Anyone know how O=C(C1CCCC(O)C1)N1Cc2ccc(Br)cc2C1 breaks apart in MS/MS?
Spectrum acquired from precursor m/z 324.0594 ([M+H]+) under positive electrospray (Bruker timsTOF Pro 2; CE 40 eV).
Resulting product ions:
117.058/14% (C8H7N+)
168.965/6% (C7H6Br+)
195.977/3% (C8H7BrN+)
196.961/5%
223.971/100% (C9H7BrNO+)
306.049/10% (C15H17BrNO+)
CCS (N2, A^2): 168.3
